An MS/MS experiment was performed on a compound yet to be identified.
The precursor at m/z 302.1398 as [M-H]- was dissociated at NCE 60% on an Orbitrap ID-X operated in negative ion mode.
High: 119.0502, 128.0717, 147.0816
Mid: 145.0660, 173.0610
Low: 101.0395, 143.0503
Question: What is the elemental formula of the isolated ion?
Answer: C17H20NO4-
Question: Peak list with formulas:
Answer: 173.0610 C11H9O2-; 147.0816 C10H11O-; 145.0660 C10H9O-; 128.0717 C6H10NO2-; 119.0502 C8H7O-
Question: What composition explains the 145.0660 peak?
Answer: C10H9O-
Question: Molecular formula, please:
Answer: C17H21NO4
Question: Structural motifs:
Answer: carboxylic acid, amide, phenol, benzene ring, piperidine
Question: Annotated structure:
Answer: O=C(O)C1CCCN(C(=O)C2CCCc3c(O)cccc32)C1
